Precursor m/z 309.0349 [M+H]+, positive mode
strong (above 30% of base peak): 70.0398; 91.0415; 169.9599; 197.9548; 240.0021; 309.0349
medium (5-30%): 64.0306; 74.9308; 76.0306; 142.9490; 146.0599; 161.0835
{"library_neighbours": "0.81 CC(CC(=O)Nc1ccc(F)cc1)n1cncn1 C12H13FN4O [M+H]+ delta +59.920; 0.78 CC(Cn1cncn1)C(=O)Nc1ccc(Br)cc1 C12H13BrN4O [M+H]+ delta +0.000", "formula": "C12H13BrN4O", "precursor_ion": "C12H14BrN4O+", "fragments": "240.0021 C10H11BrNO+; 197.9548 C7H5BrNO+; 169.9599 C6H5BrN+; 161.0835 C10H11NO+; 91.0415 C6H5N+; 76.0306 C6H4+; 70.0398 C2H4N3+", "rdbe": "8", "name": "N-(4-bromophenyl)-3-(1H-1,2,4-triazol-1-yl)butanamide", "smiles": "c1cc(Br)ccc1NC(=O)CC(C)n1cncn1", "instrument": "Orbitrap ID-X, MSn scans merged into one pseudo-MS2", "collision_energy": "merged NCE 20/30/40/60"}
